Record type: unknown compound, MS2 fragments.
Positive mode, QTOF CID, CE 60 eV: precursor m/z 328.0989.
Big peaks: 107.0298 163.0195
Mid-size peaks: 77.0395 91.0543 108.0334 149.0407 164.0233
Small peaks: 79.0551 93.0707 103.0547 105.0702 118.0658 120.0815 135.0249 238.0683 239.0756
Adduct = [M+H]+
Formula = C18H14FNO4
Smiles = c12oc(C(=O)Nc3cc(C(=O)O)c(C)cc3C)cc1cccc2F
